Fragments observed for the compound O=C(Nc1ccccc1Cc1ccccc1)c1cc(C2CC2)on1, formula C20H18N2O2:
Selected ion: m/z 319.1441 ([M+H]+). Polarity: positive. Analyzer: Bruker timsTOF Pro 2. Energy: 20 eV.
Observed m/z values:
91.055 100 C7H7+
120.045 7 C7H6NO+
132.045 2 C8H6NO+
210.092 4 C14H12NO+
213.103 2 C13H13N2O+
241.098 9 C14H13N2O2+
301.134 2 C20H17N2O+
319.145 18 C20H19N2O2+
